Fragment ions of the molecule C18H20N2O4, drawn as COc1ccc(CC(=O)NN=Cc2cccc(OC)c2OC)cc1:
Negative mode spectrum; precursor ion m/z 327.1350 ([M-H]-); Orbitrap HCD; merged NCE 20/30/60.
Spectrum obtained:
- intense (above 30% of base peak): 132.0321	133.0162	147.0557	327.1338
- moderate (5-30%): 41.9980	121.0289	147.0451	148.0396	179.0817
